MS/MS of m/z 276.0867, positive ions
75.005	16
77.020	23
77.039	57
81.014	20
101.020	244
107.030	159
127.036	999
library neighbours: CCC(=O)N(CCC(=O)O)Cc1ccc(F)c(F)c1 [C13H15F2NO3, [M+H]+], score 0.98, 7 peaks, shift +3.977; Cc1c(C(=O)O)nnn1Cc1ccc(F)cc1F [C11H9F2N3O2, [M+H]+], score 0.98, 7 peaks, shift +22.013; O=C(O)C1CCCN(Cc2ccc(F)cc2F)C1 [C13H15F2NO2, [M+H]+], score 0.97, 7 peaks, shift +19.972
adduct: [M+H]+
candidate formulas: C14H13NO5 (+0.2 ppm), C12H15F2NO2S (+1.0 ppm), C15H14FNOS (+5.1 ppm), C7H11ClFN9 (-5.7 ppm), C7H18NO8P (+8.8 ppm); 30 CHNOPSFCl formulas within 10 ppm
formula: C12H15F2NO2S
fragments: 127.036 C7H5F2+, 77.039 C6H5+
diagnostic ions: 77.039 = phenyl
smiles: O=S1(=O)CCCC1CNCc1c(F)cccc1F
instrument: Bruker timsTOF Pro 2
collision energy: 60 eV
ccs: 157.1
